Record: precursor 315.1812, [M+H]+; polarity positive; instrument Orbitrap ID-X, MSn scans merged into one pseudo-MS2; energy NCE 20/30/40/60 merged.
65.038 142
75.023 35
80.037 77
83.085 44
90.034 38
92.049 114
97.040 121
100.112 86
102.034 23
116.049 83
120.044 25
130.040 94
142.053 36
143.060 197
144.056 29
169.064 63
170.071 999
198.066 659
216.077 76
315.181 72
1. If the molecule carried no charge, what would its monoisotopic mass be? 314.1743
2. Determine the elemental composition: C17H22N4O2
3. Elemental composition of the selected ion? C17H23N4O2+
4. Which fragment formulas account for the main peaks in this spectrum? 198.066 C11H8N3O+, 170.071 C10H8N3+, 65.038 C5H5+
5. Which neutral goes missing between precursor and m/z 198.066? C6H15NO
6. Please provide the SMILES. CCC(C)C(CO)NC(=O)c1cccc(Nc2ncccn2)c1
